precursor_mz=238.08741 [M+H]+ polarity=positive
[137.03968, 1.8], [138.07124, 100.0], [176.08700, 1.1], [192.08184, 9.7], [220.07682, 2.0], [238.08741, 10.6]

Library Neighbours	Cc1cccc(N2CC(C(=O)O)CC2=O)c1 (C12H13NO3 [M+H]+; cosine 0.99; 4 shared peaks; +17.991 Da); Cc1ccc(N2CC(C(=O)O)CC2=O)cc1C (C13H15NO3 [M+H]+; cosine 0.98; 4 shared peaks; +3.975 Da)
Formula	C12H12FNO3
Smiles	Cc1ccc(N2CC(C(=O)O)CC2=O)cc1F
Name	1-(3-fluoro-4-methylphenyl)-5-oxopyrrolidine-3-carboxylic acid
Instrument	Orbitrap ID-X
Collision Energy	30% (normalized)
